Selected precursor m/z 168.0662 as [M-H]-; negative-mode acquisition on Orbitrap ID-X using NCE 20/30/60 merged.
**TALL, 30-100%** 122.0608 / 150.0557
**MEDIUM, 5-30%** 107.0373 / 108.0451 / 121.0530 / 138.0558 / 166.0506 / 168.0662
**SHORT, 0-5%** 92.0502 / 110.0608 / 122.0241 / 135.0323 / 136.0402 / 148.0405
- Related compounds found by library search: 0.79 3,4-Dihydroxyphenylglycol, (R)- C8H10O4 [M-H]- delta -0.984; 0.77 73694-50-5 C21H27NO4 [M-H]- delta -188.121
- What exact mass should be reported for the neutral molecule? 169.0739
- Formulas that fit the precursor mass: C6H13F2NS (-1.2 ppm), C8H11NO3 (-2.5 ppm)
- Based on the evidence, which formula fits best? C8H11NO3
- What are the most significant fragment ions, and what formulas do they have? 150.0557 C8H8NO2-, 138.0558 C7H8NO2-, 122.0608 C7H8NO-, 121.0530 C7H7NO-, 108.0451 C6H6NO-
- What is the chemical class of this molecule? Pyridoxines
- Compound: pyridoxine
- Structure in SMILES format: OCc1c(CO)cnc(C)c1O
- Taxa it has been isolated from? Homo sapiens, Escherichia coli
